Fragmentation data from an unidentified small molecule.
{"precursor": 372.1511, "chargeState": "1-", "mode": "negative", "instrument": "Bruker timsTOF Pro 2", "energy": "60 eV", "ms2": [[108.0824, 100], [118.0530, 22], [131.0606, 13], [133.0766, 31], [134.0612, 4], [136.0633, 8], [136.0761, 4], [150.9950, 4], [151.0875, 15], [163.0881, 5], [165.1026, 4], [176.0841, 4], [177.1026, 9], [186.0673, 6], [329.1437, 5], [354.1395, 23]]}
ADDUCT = [M-H]-
NEUTRAL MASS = 373.1557
PRECURSOR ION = C20H23ClN3O2-
FRAGMENTS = 354.1395 C20H21ClN3O-; 133.0766 C8H9N2-; 108.0824 C7H10N-
NEUTRAL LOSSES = H2O (water) to 354.1395
FORMULA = C20H24ClN3O2
RDBE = 10
GROUPS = amide; benzene ring; piperidine; aryl chloride
SMILES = CCc1c(C(=O)N2CCC(c3ccc(Cl)cc3)CC2)[nH]c(C)c1C(N)=O
